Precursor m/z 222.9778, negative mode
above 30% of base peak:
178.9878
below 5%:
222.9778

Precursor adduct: [M-H]-
From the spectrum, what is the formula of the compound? C8H4ClF3O2
Substructure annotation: carboxylic acid; benzene ring; trifluoromethyl; aryl chloride
Assigned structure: O=C(O)c1ccc(Cl)cc1C(F)(F)F
Instrument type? Orbitrap ID-X
CE: NCE 20%
